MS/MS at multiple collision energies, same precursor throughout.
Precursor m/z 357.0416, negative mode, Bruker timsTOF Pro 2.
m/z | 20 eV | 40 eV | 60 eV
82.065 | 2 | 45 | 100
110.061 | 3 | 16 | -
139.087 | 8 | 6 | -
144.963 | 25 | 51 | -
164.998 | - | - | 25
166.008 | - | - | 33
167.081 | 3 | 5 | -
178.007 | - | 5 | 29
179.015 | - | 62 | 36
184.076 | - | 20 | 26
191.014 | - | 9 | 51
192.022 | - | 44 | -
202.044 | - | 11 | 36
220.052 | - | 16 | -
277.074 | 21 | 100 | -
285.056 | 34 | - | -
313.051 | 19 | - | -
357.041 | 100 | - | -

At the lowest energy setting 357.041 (C15H15Cl2N2O4-) is the base peak; at the highest, 82.065 (C5H8N-) is.
- What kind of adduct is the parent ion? [M-H]-
- What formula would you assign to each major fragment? 313.051 C14H15Cl2N2O2-, 285.056 C13H15Cl2N2O-, 277.074 C14H14ClN2O2-, 220.052 C12H11ClNO-, 192.022 C10H7ClNO-, 178.007 C9H5ClNO-, 166.008 C8H5ClNO-, 144.963 C6H3Cl2-
- Formula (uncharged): C15H16Cl2N2O4
- Deduced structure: CNC(=O)C1CCC(C(=O)O)N(C(=O)c2cc(Cl)ccc2Cl)C1
